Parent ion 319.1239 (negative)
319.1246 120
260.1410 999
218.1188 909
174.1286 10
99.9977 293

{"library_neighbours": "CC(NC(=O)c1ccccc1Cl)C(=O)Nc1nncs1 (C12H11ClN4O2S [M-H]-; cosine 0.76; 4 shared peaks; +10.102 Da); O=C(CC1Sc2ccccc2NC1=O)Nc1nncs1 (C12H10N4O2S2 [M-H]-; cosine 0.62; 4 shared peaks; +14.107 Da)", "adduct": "[M-H]-", "neutral_mass": "320.1307", "formula": "C15H20N4O2S", "precursor_ion": "C15H19N4O2S-", "fragments": "218.1188 C13H16NO2-, 99.9977 C2H2N3S-", "groups": "amide", "smiles": "O=C(CNC(=O)C12CC3CC(CC(C3)C1)C2)Nc1nncs1", "instrument": "Bruker timsTOF Pro 2", "collision_energy": "40 eV", "ccs": "182.4"}
